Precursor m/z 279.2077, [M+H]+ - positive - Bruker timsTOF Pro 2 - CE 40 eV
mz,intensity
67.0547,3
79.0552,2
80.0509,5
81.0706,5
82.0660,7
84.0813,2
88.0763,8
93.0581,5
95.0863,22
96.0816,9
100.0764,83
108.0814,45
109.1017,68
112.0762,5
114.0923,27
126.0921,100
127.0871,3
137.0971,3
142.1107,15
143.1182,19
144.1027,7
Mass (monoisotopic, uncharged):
278.1994
Determine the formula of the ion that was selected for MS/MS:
C16H27N2O2+
Composition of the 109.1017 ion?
C8H13+
Empirical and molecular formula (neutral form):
C16H26N2O2
Sum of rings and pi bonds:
5
Does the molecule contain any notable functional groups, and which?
amide, alcohol, tertiary amine, pyrrolidine
Can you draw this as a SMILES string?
C1(O)CCN(C2CN(C(=O)CC3CC4CCC3C4)C2)C1
